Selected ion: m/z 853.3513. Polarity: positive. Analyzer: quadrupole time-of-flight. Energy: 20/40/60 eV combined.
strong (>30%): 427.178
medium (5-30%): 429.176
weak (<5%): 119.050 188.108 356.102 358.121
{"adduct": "[2M+H]+", "formula": "C24H27ClN2O3", "fragments": "427.178 C24H28ClN2O3+, 119.050 C8H7O+", "smiles": "COC(=O)C1CN(C(=O)c2cccc(CN3CCCC3)c2)CC1c1ccc(Cl)cc1"}
